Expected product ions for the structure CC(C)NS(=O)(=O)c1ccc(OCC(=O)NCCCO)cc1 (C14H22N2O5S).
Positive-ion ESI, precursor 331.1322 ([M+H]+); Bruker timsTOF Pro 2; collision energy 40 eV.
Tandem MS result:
strong (>30%): 99.068 [C5H9NO+]
medium (5-30%): 88.074 [C4H10NO+] 107.048 [C7H7O+] 107.052 116.072 [C5H10NO2+] 174.093 183.037 186.026 187.008 228.074
weak (<5%): 79.054 [C6H7+] 123.043 123.046 133.027 [C8H5O2+] 134.061 [C8H8NO+] 156.995 [C6H5O3S+]
Ion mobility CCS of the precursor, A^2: 178.7
